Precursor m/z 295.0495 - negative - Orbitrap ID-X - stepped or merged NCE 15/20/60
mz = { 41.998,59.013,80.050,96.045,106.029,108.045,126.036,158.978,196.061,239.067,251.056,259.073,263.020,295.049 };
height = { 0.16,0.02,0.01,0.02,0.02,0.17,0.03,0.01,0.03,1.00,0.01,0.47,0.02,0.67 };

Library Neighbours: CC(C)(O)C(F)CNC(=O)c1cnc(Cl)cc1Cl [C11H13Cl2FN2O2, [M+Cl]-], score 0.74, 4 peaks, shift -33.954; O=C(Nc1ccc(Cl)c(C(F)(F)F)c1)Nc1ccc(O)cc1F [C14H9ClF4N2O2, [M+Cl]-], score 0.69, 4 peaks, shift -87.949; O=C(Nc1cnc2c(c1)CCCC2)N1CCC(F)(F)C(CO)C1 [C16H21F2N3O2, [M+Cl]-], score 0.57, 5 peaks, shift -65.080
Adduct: [M+Cl]-
Neutral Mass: 260.0808
Candidate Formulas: C13H18ClFS (-0.3 ppm), C6H18ClN4O3P (-1.6 ppm), C7H18Cl2N4O2 (-2.2 ppm), C10H13FN2O5 (-2.9 ppm), C10H19ClF2OS (-4.7 ppm); 15 CHNOPSFCl formulas within 5 ppm
Formula: C10H13FN2O5
Fragments: 259.073 C10H12FN2O5-; 239.067 C10H11N2O5-; 196.061 C9H10NO4-; 41.998 CNO-
Class: Pyrimidine nucleosides / Pyrimidine 2-deoxyribonucleosides
Smiles: CC1(F)C(O)C(CO)OC1n1ccc(=O)[nH]c1=O
